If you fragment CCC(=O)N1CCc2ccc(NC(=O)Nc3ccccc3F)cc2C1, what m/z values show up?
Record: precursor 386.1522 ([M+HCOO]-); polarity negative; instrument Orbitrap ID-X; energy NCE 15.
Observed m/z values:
110.041:33 203.118:18 229.097:21 340.146:100
